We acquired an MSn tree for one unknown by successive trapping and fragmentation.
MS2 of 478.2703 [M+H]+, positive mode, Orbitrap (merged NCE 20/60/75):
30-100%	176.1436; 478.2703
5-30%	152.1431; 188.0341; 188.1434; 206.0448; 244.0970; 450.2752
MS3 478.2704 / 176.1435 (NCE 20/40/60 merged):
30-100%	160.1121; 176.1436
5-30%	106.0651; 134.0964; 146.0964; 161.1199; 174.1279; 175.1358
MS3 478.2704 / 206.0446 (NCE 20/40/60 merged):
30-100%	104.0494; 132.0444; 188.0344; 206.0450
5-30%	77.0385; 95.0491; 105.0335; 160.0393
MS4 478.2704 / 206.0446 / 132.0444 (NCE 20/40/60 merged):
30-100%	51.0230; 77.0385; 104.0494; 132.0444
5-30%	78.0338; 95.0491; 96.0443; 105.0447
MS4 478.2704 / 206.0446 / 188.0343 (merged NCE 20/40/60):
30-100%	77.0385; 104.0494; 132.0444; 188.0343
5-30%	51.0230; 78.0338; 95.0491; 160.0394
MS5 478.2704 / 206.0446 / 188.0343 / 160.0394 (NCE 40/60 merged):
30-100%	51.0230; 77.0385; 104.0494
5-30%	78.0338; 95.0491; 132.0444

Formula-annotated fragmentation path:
C28H36N3O4+, minus C16H18N2O4 gives C12H18N+
Q: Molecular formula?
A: C28H35N3O4
Q: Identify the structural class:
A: Organoheterocyclic compounds > Benzopyrans > 1-benzopyrans
Q: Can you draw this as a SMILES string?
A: N1C(=O)C2(CC34CN5CCC(C)C5(CC3C2(C)C)C(=O)N4C)c2ccc3c(c21)C(=O)CC(C)(C)O3
